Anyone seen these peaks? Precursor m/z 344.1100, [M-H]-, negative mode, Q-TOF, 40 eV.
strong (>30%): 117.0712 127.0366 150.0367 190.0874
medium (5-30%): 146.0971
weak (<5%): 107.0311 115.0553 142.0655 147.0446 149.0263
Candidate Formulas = C19H17F2NO3 (-1.1 ppm), C14H17F6NO2 (+2.7 ppm), C22H19NOS (-4.2 ppm), C17H19N3O3S (+7.4 ppm), C13H23F3NO2PS (+9.7 ppm); 70 CHNOPSFCl formulas within 10 ppm
Formula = C19H17F2NO3
Fragments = 190.0874 C11H12NO2-, 146.0971 C10H12N-, 127.0366 C7H5F2-, 117.0712 C9H9-
Smiles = O=C(O)C1CN(C(=O)Cc2c(F)cccc2F)CC1c1ccccc1
